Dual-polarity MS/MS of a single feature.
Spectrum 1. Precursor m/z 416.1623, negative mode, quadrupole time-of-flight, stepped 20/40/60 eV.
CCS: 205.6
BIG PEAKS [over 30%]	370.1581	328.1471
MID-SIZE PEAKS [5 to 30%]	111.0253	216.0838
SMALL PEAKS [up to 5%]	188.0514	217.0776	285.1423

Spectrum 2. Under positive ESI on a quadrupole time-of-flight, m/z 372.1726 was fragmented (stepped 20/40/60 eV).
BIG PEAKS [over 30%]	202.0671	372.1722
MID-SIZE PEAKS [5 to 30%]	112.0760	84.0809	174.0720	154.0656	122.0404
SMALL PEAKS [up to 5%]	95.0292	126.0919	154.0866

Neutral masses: 371.1641 from 416.1623 as [M+HCOO]-, 371.1653 from 372.1726 as [M+H]+.
1. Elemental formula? C20H22FN3O3
2. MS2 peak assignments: from the [M+HCOO]- precursor, 370.1581 C20H21FN3O3-, 328.1471 C18H19FN3O2-, 188.0514 C11H7FNO-, 111.0253 C6H4FO-
3. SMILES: CC(=O)N1CCCC(C(=O)NCc2ccc(Oc3cccc(F)c3)nc2)C1
